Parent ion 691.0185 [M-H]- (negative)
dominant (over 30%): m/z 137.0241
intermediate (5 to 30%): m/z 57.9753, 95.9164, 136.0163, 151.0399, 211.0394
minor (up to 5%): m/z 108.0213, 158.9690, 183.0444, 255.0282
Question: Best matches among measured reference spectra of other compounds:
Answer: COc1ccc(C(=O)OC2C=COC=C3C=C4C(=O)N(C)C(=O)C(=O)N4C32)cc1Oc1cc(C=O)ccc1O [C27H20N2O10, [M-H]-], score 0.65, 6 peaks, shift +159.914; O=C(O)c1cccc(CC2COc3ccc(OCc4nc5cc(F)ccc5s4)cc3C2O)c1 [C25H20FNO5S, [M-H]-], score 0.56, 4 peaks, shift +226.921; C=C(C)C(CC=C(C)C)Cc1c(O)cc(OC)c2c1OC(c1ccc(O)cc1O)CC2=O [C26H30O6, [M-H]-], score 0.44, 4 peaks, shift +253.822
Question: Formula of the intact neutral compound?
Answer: C28H24N2O11S4
Question: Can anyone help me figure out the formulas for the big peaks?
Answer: 151.0399 C8H7O3-; 137.0241 C7H5O3-; 136.0163 C7H4O3-; 95.9164 S3-
Question: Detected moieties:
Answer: ester; lactam; aldehyde; phenol; alcohol; methoxy; benzene ring
Question: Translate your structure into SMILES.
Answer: C12=COC=CC(OC(=O)c3ccc(OC)c(Oc4cc(C=O)ccc4O)c3)C1N1C(=O)C3(OC)SSSSC1(C(=O)N3C)C2O
Question: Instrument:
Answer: Orbitrap ID-X
Question: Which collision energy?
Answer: NCE 60
